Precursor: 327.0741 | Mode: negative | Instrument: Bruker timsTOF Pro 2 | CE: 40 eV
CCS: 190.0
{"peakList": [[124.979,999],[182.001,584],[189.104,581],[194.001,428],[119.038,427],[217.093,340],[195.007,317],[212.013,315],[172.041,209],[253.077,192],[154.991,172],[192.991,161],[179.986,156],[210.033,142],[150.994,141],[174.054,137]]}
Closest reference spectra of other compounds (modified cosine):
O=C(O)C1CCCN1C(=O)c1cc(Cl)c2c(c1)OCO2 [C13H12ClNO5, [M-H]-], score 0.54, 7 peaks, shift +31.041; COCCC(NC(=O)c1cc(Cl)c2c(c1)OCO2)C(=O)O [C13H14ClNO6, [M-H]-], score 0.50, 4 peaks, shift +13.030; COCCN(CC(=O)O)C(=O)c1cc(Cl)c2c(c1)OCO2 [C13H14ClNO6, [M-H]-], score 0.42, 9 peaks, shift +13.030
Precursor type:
[M-H]-
Candidate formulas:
C8H17F4N2O5P (+0.8 ppm), C14H17ClN2O5 (-3.7 ppm), C9H14F2N4O7 (-5.1 ppm); 84 CHNOPSFCl formulas within 10 ppm
Which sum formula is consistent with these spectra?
C14H17ClN2O5
Fragment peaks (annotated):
212.013 C9H7ClNO3-; 194.001 C9H5ClNO2-; 189.104 C11H13N2O-; 182.001 C8H5ClNO2-; 124.979 C6H2ClO-
Index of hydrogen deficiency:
7
Substructures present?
carboxylic acid; amide; tertiary amine; benzene ring; aryl chloride
Enter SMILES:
CN(C)CCN(CC(=O)O)C(=O)c1cc(Cl)c2c(c1)OCO2
